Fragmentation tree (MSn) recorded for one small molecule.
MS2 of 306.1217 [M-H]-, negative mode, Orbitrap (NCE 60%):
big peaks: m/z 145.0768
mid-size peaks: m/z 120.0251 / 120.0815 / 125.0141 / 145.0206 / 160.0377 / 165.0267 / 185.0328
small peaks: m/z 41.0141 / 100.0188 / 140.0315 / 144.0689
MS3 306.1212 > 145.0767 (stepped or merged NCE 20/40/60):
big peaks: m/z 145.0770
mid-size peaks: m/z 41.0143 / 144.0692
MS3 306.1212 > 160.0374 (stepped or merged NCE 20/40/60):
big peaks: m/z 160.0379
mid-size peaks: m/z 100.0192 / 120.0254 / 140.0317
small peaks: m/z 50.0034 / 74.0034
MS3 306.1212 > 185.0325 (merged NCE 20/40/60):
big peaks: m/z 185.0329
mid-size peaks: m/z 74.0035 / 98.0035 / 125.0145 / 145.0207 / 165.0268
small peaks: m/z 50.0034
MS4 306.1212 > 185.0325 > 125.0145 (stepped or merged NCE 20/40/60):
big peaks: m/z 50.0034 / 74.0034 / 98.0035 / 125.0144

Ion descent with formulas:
C16H15F3N3- -(C7H6F3N)-> C9H9N2-
C16H15F3N3- -(C8H11N)-> C8H4F3N2- -(F3H3)-> C8HN2-
- Proposed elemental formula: C16H16F3N3
- Proposed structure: C(N)(=Nc1ccccc1C(F)(F)F)Nc1cc(C)cc(C)c1
- Which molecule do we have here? 1A-116
